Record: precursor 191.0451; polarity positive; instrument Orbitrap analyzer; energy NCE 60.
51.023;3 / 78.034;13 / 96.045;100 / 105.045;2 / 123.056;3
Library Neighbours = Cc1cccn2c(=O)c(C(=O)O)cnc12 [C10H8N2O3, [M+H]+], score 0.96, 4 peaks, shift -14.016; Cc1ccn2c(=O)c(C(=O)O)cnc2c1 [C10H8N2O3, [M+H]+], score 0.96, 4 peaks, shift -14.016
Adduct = [M+H]+
Neutral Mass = 190.0378
Candidate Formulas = C9H6N2O3 (-0.1 ppm), C7H8F2N2S (+1.0 ppm), C6H10ClF3O (+3.1 ppm), C5H10F3O2P (+4.1 ppm), C4H9F3N2OS (-5.0 ppm)
Formula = C9H6N2O3
Smiles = O=C(O)c1cnc2ccccn2c1=O
